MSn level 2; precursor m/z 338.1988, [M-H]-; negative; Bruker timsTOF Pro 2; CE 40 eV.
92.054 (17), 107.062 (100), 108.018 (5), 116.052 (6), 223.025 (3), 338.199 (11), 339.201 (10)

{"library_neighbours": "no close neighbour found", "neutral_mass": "339.2059", "candidate_formulas": "C19H25N5O (+0.5 ppm), C17H30N3O2P (-4.4 ppm), C16H31F2NO2S (+5.1 ppm), C13H27F2N5O3 (-6.2 ppm), C16H29N5OS (-9.4 ppm); 22 CHNOPSFCl formulas within 10 ppm", "formula": "C19H25N5O", "smiles": "Cc1cncc(NC(=O)N(C)CC2CCN(C)C2c2cccnc2)c1"}
